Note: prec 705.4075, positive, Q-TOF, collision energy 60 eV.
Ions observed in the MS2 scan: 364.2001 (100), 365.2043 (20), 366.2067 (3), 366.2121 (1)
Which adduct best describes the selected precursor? [2M+Na]+
Molecular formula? C20H27N3O2
Note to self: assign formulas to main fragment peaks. 364.2001 C20H27N3NaO2+
